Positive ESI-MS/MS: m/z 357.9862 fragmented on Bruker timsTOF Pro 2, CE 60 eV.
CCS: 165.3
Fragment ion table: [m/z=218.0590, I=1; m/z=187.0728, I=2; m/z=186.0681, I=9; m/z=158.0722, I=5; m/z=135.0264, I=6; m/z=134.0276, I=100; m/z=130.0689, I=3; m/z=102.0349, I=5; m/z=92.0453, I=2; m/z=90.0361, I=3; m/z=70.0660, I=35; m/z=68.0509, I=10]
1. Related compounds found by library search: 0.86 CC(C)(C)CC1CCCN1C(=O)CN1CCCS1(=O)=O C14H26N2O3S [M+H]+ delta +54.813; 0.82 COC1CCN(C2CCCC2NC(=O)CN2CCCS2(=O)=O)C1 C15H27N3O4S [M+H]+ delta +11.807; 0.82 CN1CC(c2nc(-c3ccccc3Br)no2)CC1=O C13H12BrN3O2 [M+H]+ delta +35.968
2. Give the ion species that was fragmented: [M+H]+
3. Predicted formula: C12H12BrN3O3S
4. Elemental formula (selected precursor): C12H13BrN3O3S+
5. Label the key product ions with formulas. 158.0722 C9H8N3+, 134.0276 C4H8NO2S+, 70.0660 C4H8N+, 68.0509 C4H6N+
6. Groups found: sulfonamide; benzene ring; aryl bromide
7. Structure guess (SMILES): O=S1(=O)CCCN1Cc1nc(-c2ccccc2Br)no1
